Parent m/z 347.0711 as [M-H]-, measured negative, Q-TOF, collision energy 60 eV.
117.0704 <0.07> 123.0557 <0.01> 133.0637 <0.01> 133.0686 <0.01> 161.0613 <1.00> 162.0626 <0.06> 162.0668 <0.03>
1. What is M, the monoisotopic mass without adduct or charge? 348.0780
2. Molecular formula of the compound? C16H16N2O5S
3. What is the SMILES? Cc1ccc(NS(=O)(=O)c2cc(C(=O)O)cc3c2CCC3)c(O)n1
4. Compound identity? 7-[(2-hydroxy-6-methylpyridin-3-yl)sulfamoyl]-2,3-dihydro-1H-indene-5-carboxylic acid
